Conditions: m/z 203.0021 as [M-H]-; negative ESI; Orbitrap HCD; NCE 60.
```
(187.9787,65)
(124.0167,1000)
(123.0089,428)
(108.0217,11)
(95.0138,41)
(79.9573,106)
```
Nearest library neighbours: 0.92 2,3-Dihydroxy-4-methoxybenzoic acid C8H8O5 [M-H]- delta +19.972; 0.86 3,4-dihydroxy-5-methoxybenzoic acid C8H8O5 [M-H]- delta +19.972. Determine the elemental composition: C7H8O5S. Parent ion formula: C7H7O5S-. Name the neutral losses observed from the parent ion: CH3 (a methyl radical) to 187.9787. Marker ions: 79.9573 = SO3 radical anion. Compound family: Methoxyphenols. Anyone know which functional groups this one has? phenol, methoxy, sulfonic acid, benzene ring. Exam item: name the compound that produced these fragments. 4-hydroxy-3-methoxybenzenesulfonic acid. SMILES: COc1cc(S(=O)(=O)O)ccc1O.
